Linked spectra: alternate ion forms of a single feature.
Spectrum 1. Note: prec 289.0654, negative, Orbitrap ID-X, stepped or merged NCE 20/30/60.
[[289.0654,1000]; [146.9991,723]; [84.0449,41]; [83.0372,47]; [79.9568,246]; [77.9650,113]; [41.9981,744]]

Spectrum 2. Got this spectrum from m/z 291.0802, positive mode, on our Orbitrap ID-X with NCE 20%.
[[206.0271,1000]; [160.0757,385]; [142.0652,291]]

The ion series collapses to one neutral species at 290.0727 from 289.0654 as [M-H]-; 290.0729 from 291.0802 as [M+H]+.
1. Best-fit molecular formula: C14H14N2O3S
2. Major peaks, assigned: from the [M+H]+ precursor, 206.0271 C10H8NO2S+, 142.0652 C10H8N+
3. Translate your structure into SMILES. c1ccc2cccc(CS(=O)(=O)NC(=O)C3CC3)c2n1
